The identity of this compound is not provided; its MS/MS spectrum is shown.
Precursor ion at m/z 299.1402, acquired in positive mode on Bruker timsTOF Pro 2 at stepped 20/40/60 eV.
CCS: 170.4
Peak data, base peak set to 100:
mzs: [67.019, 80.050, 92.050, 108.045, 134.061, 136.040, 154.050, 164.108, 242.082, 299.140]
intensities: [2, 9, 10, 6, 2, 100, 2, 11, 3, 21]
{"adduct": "[M+H-H2O]+", "formula": "C17H20N2O4", "groups": "amide; pyridine; morpholine; furan", "smiles": "CC(C)Oc1cncc(C(=O)N2CCOC(c3ccco3)C2)c1"}
